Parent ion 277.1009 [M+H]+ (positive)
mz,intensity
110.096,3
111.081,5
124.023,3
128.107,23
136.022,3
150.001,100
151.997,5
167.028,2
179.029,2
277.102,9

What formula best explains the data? C14H16N2O2S
Which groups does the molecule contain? amide; thiophene
Propose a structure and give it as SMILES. O=C(NC1CC12CCOCC2)c1cc2sccc2[nH]1
Instrument: Bruker timsTOF Pro 2
Energy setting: 20 eV
Collision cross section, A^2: 163.4
